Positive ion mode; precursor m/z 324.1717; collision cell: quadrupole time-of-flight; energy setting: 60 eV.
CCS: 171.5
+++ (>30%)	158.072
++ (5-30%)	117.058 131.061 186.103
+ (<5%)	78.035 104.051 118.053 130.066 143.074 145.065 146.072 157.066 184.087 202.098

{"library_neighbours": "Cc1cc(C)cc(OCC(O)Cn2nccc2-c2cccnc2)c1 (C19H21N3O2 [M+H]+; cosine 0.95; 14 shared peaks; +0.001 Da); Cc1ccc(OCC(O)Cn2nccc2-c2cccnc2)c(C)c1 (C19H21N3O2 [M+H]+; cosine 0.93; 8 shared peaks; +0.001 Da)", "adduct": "[M+H]+", "formula": "C19H21N3O2", "smiles": "CCc1cccc(OCC(O)Cn2nccc2-c2cccnc2)c1", "name": "1-(3-ethylphenoxy)-3-[5-(pyridin-3-yl)-1H-pyrazol-1-yl]propan-2-ol"}
